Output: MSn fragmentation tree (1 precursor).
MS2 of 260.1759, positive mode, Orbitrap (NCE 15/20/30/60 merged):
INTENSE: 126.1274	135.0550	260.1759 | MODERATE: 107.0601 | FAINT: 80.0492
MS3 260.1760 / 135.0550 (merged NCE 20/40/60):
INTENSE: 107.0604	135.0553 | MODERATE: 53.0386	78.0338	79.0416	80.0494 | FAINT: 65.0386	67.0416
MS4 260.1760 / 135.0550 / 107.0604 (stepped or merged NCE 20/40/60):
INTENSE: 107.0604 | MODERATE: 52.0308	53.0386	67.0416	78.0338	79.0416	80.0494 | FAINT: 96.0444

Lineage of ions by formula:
C15H22N3O+, minus C8H15N gives C7H7N2O+, minus CO gives C6H7N2+
Adduct: [M+H]+
Formula: C15H21N3O
Smiles: Cc1ccncc1NC(=O)N1CCC2(CCCC2)C1
